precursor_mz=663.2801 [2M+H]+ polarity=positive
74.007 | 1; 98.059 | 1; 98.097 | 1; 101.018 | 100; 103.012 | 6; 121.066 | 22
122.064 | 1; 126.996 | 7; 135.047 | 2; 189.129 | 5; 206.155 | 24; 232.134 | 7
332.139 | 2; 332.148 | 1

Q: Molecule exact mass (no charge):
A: 331.1354
Q: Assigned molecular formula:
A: C17H21N3O2S
Q: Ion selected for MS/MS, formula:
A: C34H43N6O4S2+
Q: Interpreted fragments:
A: 206.155 C13H20NO+; 121.066 C8H9O+; 101.018 C3H5N2S+
Q: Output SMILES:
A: C1(c2ccc(OC)cc2)CCCCCN1C(=O)Nc1nccs1
Q: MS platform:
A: Bruker timsTOF Pro 2
Q: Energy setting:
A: 60 eV
Q: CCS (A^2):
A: 244.0
